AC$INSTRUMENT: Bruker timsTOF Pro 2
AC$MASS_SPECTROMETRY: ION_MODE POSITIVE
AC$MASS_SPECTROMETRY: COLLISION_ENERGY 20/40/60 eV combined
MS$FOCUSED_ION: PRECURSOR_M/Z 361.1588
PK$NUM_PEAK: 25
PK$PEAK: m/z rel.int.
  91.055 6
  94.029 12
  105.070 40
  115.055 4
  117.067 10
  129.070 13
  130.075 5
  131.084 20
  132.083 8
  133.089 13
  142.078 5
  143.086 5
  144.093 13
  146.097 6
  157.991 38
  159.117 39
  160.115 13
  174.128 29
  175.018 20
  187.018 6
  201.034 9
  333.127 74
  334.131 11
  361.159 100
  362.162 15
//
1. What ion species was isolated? [M+H]+
2. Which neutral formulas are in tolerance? C19H24N2O3S (+2.1 ppm), C12H21FN8O2S (+6.4 ppm), C18H23F3O4 (-9.2 ppm); 86 CHNOPSFCl formulas within 10 ppm
3. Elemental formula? C19H24N2O3S
4. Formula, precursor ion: C19H25N2O3S+
5. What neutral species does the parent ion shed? C2H4 (ethylene) to 333.127
6. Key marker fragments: 91.055 = benzyl/tropylium
7. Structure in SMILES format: CCOc1ccncc1S(=O)(=O)N1CC(c2ccc(C)cc2)CC1C
8. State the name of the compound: 4-ethoxy-3-{[2-methyl-4-(4-methylphenyl)pyrrolidin-1-yl]sulfonyl}pyridine
